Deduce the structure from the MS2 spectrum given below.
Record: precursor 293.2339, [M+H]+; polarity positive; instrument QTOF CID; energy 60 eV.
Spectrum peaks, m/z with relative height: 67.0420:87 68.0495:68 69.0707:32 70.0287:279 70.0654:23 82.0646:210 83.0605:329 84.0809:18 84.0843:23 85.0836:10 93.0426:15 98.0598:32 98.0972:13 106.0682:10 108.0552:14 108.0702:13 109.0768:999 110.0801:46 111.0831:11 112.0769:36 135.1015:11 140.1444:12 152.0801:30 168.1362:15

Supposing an [M+H]+ ion, M works out to 293.2339 - 1.0073 = 292.2266 Da.
6 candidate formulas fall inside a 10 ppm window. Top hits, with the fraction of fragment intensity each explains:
C16H28N4O +1.1 ppm, 95%
C13H29FN4O2 -2.8 ppm, 49%
C9H25FN10 +6.3 ppm, 50%
Note: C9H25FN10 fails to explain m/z 112.0769, but C16H28N4O accounts for it as C6H10NO+.
C16H28N4O accounts for the largest share of fragment intensity and is selected (+1.1 ppm, RDBE 5).
Fragment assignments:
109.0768 C6H9N2+, loss of C10H20N2O
83.0605 C4H7N2+, loss of C12H22N2O
82.0646 C5H8N+, loss of C11H21N3O
70.0287 C3H4NO+, loss of C13H25N3
67.0420 C4H5N+, loss of C12H24N3O
Give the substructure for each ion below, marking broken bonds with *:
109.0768 *C(C)c1cnn(C)c1
83.0605 *c1cnn(C)c1
82.0646 *C1CCCCN1*
70.0287 *C(=O)NC(*)C
The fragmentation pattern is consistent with CC(C)CC1CCCCN1C(=O)NC(C)c1cnn(C)c1, formula C16H28N4O.
